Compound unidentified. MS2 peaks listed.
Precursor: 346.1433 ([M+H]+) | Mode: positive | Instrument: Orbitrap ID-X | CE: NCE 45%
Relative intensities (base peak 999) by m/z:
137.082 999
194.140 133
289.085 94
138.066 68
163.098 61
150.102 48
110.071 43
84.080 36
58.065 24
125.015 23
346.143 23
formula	C17H20ClN5O
smiles	CN1CCN(c2cc(NC(=O)Cc3ccc(Cl)cc3)ncn2)CC1
